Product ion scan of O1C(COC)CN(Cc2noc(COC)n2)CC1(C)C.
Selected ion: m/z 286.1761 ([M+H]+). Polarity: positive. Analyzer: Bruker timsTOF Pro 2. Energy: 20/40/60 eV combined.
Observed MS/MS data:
(70.0656 : 5)
(84.0812 : 10)
(85.0883 : 5)
(98.0968 : 23)
(114.0916 : 3)
(140.1074 : 3)
(156.0774 : 3)
(172.1338 : 100)
(197.1284 : 4)
(286.1767 : 13)
CCS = 163.2
